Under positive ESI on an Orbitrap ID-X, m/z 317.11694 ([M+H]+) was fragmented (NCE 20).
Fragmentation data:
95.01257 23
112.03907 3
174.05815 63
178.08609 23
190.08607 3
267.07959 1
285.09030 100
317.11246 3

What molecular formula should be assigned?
C13H20N2O5S
Functional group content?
amide; methoxy; sulfonamide; piperidine; furan
Give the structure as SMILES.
N(CC1(OC)CCN(S(C)(=O)=O)CC1)C(=O)c1ccoc1
